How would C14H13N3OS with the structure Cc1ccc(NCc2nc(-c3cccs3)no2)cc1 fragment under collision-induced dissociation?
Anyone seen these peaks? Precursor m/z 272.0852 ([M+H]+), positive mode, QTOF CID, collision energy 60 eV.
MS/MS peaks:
         m/z    intensità assegnazione
--------------------------------------
    170.0830           57
    167.0736           78
    125.0182          690     C5H5N2S+
    120.0819          259      C8H10N+
    116.0480           65
    106.0655           52       C7H8N+
     98.0071          271
     93.0714          140        C7H9+
     92.0379          113
     91.0551         1000        C7H7+
     84.0026          484       C4H4S+
     81.0447          130
     77.0384          245        C6H5+
     67.0403           99
     65.0384           85
Ion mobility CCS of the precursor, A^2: 158.9
